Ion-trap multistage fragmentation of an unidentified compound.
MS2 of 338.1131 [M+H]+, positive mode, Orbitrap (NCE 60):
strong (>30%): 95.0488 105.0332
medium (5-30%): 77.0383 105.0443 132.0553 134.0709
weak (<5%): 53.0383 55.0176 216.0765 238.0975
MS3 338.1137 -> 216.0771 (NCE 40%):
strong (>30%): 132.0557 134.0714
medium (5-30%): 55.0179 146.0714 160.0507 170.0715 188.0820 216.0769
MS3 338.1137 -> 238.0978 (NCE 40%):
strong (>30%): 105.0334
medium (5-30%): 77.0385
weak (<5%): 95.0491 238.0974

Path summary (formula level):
C18H16N3O4+ -(C7H6O2)-> C11H10N3O2+
C18H16N3O4+ -(C4H4O3)-> C14H12N3O+
What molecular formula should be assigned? C18H15N3O4
Structure, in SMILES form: O=C(CCC(=O)O)Nc1ccc2c(cnn2C(=O)c2ccccc2)c1
